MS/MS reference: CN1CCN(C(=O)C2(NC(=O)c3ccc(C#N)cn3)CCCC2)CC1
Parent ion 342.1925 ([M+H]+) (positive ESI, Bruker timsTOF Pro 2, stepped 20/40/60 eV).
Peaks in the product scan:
mass | RelativeIntensity | assignment
:--- | :--- | :---
67.055 | 5 | C5H7+
76.019 | 3 | C5H2N+
101.108 | 76 | C5H13N2+
103.030 | 66 | C6H3N2+
110.061 | 4 | C6H8NO+
131.025 | 19 | C7H3N2O+
148.051 | 13 | C7H6N3O+
186.103 | 8 | C11H12N3+
196.087 | 28 | C12H10N3+
214.098 | 100 | C12H12N3O+
242.093 | 10 | C13H12N3O2+
342.193 | 6 | C18H24N5O2+
CCS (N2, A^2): 184.7
